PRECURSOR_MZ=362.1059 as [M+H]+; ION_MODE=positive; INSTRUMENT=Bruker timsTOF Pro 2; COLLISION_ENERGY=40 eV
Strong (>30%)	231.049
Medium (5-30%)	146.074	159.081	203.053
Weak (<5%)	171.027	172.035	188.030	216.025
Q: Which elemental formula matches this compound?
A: C18H19NO5S
Q: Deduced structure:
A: C1(C(=O)O)COCCN1C(=O)c1cc(-c2ccc(OC)cc2)c(C)s1
